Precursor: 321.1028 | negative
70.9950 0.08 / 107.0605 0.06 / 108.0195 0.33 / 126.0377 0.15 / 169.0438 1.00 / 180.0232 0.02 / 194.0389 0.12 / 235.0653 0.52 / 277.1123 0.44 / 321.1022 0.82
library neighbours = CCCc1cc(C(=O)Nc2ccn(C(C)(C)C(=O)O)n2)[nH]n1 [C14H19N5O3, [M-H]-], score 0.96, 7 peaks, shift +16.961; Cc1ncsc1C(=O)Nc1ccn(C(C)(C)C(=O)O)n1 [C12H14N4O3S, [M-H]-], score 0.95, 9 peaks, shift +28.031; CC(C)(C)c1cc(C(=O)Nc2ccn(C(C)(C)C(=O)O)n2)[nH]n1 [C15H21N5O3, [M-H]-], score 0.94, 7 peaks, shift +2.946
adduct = [M-H]-
formula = C14H18N4O3S
precursor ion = C14H17N4O3S-
fragments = 277.1123 C13H17N4OS-; 235.0653 C10H11N4OS-; 169.0438 C7H9N2OS-; 126.0377 C6H8NS-; 108.0195 C4H2N3O-
neutral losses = CO2 (carbon dioxide) to 277.1123
smiles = CCc1nc(C)c(C(=O)Nc2ccn(C(C)(C)C(=O)O)n2)s1
instrument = Bruker timsTOF Pro 2
collision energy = stepped 20/40/60 eV
ccs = 194.1
